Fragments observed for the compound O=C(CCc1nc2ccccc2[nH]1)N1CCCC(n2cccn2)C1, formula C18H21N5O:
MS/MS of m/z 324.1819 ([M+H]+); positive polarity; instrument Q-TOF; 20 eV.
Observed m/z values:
high at m/z 152.119 [C8H14N3+],173.071 [C10H9N2O+],324.183 [C18H22N5O+].
mid at m/z 84.081 [C5H10N+].
CCS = 174.9
